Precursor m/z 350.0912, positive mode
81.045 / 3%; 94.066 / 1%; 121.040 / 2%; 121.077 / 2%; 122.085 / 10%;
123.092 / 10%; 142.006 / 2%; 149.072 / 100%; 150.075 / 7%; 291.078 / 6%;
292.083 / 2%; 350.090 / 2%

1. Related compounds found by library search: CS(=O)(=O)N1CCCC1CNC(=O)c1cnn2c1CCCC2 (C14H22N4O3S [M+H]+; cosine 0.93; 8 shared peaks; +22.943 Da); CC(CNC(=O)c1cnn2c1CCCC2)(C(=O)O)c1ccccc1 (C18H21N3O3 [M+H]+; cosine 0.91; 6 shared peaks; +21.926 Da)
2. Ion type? [M+H]+
3. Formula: C16H16ClN3O4
4. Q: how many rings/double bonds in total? 10
5. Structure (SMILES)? O=C(O)COc1ccc(NC(=O)c2cnn3c2CCCC3)cc1Cl
6. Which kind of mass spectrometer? Bruker timsTOF Pro 2
7. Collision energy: 40 eV
8. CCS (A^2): 187.2
